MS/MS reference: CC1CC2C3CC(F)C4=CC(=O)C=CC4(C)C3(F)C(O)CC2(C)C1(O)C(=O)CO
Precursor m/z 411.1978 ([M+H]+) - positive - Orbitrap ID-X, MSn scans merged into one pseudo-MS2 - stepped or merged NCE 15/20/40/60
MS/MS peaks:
strong (>30%): 253.122 [C17H17O2+] 121.065 [C8H9O+] 235.112
medium (5-30%): 195.080 238.099 [C16H14O2+] 192.093 237.127 91.054 [C7H7+] 277.159 191.086 335.164 [C22H23O3+] 105.070 [C8H9+]
